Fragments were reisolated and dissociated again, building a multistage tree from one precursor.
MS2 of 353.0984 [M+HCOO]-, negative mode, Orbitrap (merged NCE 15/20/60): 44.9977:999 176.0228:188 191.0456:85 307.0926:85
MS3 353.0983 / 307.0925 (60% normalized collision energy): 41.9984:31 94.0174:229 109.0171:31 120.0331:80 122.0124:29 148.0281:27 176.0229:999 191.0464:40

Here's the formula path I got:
C15H17N2O8-, minus CH2O2 gives C14H15N2O6-
FORMULA: C14H16N2O6
SMILES: COc1c2n(cc(C(=O)O)c1=O)CC1OCCC(C)N1C2=O
